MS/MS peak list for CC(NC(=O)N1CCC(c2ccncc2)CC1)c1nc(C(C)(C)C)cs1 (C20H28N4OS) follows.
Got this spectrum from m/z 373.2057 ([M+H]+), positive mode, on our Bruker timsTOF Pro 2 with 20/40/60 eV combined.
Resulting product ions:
strong (>30%): 163.1234 [C10H15N2+] 168.0847 [C9H14NS+] 211.0906 [C10H15N2OS+]
medium (5-30%): 152.0535 [C8H10NS+] 153.0611 [C8H11NS+] 373.2063 [C20H29N4OS+]
weak (<5%): 146.0970 [C10H12N+]
Collision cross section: 198.2
